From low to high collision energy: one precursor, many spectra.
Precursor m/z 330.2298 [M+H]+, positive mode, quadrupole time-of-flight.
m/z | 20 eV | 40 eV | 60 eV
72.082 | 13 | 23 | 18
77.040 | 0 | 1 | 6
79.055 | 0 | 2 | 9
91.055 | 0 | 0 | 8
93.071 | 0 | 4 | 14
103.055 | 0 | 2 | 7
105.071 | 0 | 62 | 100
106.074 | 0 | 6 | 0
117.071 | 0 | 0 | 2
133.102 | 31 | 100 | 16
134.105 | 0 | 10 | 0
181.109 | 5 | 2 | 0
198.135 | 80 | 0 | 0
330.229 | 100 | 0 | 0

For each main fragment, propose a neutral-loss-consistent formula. 198.135 C8H16N5O+; 133.102 C10H13+; 93.071 C7H9+; 72.082 C4H10N+
Best-fit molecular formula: C18H27N5O
Give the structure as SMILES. c1(C(C)(C)NC(=O)Nc2cnn(CCN(C)C)c2)cccc(C)c1
